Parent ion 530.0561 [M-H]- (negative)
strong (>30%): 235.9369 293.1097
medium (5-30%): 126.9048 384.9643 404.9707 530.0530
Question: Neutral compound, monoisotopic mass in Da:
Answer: 531.0631
Question: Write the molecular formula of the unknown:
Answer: C21H21F3IN3O2
Question: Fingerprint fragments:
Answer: 126.9048 = iodide
Question: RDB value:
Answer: 11
Question: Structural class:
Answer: Benzoic acids and derivatives
Question: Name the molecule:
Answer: Cobimetinib
Question: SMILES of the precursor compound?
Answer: N1(C(=O)c2ccc(F)c(F)c2Nc2ccc(I)cc2F)CC(O)(C2CCCCN2)C1
Question: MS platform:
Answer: Orbitrap ID-X
Question: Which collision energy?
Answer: 20% (normalized)
